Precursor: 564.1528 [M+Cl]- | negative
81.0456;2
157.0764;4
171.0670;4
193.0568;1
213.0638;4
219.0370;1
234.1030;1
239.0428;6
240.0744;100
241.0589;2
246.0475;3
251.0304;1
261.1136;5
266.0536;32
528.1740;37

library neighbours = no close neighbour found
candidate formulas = C28H22F3N7O (-0.7 ppm), C16H29ClFN9O8 (+4.2 ppm), C22H35ClF2NO7P (+5.0 ppm); 211 CHNOPSFCl formulas within 5 ppm
formula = C28H22F3N7O
class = Anilides
name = Nilotinib
smiles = Cc1cn(-c2cc(NC(=O)c3ccc(C)c(Nc4nccc(-c5cccnc5)n4)c3)cc(C(F)(F)F)c2)cn1
instrument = Orbitrap ID-X
collision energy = NCE 15/20/60 merged
